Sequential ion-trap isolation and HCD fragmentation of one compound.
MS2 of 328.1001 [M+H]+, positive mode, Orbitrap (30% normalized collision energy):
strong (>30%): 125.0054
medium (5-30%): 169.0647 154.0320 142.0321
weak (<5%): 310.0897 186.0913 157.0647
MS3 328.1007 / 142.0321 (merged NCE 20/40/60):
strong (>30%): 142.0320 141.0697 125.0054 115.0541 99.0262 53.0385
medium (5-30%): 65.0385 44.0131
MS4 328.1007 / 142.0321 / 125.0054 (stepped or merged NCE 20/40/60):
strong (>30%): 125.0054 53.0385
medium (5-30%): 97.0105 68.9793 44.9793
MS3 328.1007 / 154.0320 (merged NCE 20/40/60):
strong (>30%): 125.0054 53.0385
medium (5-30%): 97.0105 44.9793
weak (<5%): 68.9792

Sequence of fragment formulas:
C18H18NO3S+, minus C12H10O2 gives C6H8NOS+, minus H3N gives C6H5OS+
C18H18NO3S+, minus C11H10O2 gives C7H8NOS+
Which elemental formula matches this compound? C18H17NO3S
Compound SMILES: C1CN(C(=O)c2cc(C)cs2)CCC12OC(=O)c1ccccc12
